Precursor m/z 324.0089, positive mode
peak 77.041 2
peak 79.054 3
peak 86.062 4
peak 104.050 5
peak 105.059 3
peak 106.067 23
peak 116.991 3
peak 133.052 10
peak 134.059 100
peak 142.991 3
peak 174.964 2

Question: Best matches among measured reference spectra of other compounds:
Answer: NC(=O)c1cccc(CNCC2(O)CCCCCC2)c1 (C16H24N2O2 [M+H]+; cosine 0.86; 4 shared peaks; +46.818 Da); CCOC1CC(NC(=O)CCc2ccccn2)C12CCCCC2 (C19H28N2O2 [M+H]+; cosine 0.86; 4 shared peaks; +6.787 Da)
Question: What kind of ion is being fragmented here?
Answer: [M+H-H2O]+
Question: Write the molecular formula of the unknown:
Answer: C14H12ClNO5S
Question: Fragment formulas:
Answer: 134.059 C8H8NO+, 133.052 C8H7NO+, 106.067 C7H8N+, 104.050 C7H6N+
Question: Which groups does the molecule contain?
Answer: carboxylic acid; phenol; aniline nitrogen; sulfonamide; benzene ring; aryl chloride
Question: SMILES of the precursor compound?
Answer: Cc1cc(NS(=O)(=O)c2cccc(Cl)c2O)ccc1C(=O)O
Question: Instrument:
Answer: Bruker timsTOF Pro 2
Question: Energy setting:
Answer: 40 eV
Question: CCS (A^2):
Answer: 168.8
